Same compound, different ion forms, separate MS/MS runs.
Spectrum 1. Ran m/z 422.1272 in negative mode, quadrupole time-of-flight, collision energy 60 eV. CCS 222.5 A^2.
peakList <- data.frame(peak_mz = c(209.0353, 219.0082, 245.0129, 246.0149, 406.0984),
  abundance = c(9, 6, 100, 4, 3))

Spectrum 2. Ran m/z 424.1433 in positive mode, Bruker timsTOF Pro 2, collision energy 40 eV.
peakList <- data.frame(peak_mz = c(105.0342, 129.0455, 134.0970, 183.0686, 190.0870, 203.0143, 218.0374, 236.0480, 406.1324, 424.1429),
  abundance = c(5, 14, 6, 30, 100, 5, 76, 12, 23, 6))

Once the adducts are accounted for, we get 423.1345 from 422.1272 as [M-H]-, 423.1360 from 424.1433 as [M+H]+.
1. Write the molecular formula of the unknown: C23H22ClN3O3
2. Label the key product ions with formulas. from the [M-H]- precursor, 245.0129 C12H6ClN2O2-; 209.0353 C12H5N2O2-
3. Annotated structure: COc1ccc(-c2ccc(NC(=O)c3ccc(C(=O)NC(C)C)cc3)nc2)cc1Cl
